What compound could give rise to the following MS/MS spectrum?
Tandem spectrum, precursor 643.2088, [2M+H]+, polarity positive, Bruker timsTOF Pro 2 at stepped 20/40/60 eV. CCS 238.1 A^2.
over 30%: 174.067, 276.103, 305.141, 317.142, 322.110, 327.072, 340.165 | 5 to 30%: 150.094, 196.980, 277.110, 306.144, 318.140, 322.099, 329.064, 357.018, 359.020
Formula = C19H15NO4
Smiles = OC(=O)C1c2ccccc2CCN1C(=O)c1cc2ccccc2o1
Name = 2-(1-benzofuran-2-carbonyl)-1,2,3,4-tetrahydroisoquinoline-1-carboxylic acid
